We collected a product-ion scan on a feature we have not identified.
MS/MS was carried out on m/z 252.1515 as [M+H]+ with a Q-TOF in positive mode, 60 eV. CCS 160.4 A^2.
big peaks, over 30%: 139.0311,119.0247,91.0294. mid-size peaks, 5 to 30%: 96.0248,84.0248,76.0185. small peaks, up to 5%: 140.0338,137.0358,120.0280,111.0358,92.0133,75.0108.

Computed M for [M+H]+: 252.1515 - 1.0073 = 251.1442
Searched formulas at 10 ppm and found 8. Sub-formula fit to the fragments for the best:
C15H22ClN +0.6 ppm, 45%
C10H19F2N3O2 -1.2 ppm, 64%
C11H23FNO2P -3.3 ppm, 56%
C13H18FN3O +3.3 ppm, 96%
C12H23ClFNO -4.0 ppm, 57%
Preferred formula C13H18FN3O -- +3.3 ppm, RDBE 6, strongest fragment support.
The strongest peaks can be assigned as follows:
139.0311 C6H4FN2O+, loss of C7H15N
119.0247 C6H3N2O+, loss of C7H16FN
96.0248 C5H3FN+, loss of C8H16N2O
91.0294 C5H3N2+, loss of C8H16FNO
76.0185 C5H2N+, loss of C8H17FN2O
75.0108 C5HN+, loss of C8H18FN2O
Bond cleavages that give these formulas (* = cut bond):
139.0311 *C(=O)Nc1ccc(F)nc1
119.0247 *C(=O)Nc1ccc(*)nc1
96.0248 *c1ccc(F)nc1
91.0294 *Nc1ccc(*)nc1
Conclusion: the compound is CC1CCCCN(C(=O)Nc2ccc(F)nc2)C1, formula C13H18FN3O.
